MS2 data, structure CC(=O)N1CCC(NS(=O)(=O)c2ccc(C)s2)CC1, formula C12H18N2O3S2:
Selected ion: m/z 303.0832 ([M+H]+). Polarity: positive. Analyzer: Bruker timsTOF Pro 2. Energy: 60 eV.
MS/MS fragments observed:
84.082,100 = C5H10N+;
113.006,28;
85.011,21 = C4H5S+;
97.011,13 = C5H5S+;
82.066,11 = C5H8N+;
83.074,3 = C5H9N+;
68.051,3 = C4H6N+
